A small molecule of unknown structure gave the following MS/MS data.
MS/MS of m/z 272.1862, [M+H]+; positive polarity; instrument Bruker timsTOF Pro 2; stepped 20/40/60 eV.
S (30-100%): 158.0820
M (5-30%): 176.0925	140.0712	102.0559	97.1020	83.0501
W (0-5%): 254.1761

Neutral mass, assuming [M+H]+: 272.1862 - 1.0073 = 271.1789 Da.
Entry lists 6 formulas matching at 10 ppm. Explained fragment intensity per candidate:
C14H25NO4 +2.1 ppm, 74%
C15H21N5 -2.8 ppm, 6%
C12H22FN5O -7.1 ppm, 6%
C15H26FNS +7.1 ppm, 6%
C14H26ClN3 -9.6 ppm, 6%
Alternative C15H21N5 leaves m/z 140.0712 unexplained; C14H25NO4 annotates it as C7H10NO2+.
Consensus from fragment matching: C14H25NO4 (+2.1 ppm error, RDBE 3).
Main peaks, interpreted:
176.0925 C7H14NO4+, loss of C7H12
158.0820 C7H12NO3+, loss of C7H14O
140.0712 C7H10NO2+, loss of C7H16O2
102.0559 C4H8NO2+, loss of C10H18O2
97.1020 C7H13+, loss of C7H13NO4
83.0501 C5H7O+, loss of C9H19NO3
Identified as CC1CCC(OCC(=O)NC(C)C(C)C(=O)O)CC1 (molecular formula C14H25NO4).
